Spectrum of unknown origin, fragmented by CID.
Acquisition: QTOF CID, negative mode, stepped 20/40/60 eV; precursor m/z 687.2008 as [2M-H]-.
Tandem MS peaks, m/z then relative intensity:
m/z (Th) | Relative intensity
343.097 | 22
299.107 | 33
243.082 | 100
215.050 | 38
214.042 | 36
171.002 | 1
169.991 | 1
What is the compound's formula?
C14H20N2O6S
Structure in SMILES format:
CCOc1ccc(S(=O)(=O)N(C)C)cc1NC(=O)C(C)C(=O)O
